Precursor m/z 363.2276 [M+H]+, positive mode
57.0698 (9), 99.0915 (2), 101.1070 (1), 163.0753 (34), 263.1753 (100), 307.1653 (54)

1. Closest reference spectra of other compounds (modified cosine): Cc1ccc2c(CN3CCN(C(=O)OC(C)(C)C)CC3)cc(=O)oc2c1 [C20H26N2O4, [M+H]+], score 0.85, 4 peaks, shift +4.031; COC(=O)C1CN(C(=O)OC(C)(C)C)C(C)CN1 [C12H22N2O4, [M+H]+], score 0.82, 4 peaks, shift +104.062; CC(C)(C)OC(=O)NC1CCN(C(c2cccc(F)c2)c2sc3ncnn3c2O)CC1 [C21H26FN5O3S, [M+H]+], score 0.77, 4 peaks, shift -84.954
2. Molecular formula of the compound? C20H30N2O4
3. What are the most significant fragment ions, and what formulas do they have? 307.1653 C16H23N2O4+; 263.1753 C15H23N2O2+; 163.0753 C10H11O2+; 57.0698 C4H9+
4. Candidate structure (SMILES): COC(=O)Cc1ccc(CN2CCN(C(=O)OC(C)(C)C)C(C)C2)cc1
5. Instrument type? Orbitrap ID-X
6. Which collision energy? NCE 20
